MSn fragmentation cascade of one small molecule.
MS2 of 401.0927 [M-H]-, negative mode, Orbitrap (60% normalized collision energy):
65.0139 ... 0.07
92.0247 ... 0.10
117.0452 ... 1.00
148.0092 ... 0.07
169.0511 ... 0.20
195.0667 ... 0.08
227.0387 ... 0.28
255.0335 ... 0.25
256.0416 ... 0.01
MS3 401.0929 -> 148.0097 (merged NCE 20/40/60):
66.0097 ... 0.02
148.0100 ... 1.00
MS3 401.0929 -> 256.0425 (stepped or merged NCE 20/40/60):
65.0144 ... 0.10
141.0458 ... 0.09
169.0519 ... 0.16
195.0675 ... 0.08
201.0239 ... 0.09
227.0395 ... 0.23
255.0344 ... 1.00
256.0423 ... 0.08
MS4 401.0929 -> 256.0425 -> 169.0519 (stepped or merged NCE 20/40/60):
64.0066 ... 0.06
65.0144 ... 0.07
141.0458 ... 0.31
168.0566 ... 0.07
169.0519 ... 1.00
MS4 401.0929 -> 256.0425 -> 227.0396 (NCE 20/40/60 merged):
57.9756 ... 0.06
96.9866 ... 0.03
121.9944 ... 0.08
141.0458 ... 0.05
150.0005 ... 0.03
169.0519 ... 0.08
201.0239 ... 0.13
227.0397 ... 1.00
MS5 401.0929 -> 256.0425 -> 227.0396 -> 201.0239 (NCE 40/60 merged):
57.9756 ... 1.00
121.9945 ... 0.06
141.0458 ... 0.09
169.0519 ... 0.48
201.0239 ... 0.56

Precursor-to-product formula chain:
C19H13N8OS- -(C7H5N4)-> C12H8N4OS- -(CHO)-> C11H7N4S- -(C2H2)-> C9H5N4S-
Question: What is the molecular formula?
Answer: C19H14N8OS
Question: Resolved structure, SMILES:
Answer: O=c1cc(CSc2nnnn2-c2ccccc2)nc2nc(-c3ccccc3)[nH]n12
